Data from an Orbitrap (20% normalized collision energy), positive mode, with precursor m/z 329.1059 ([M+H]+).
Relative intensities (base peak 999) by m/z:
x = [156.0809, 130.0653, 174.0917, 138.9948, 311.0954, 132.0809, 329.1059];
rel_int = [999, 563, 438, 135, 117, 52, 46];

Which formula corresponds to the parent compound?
C18H17ClN2O2
Functional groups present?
amide, alcohol, benzene ring, indole, aryl chloride
Annotated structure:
O=C(NC(CO)Cc1c[nH]c2ccccc12)c1ccc(Cl)cc1
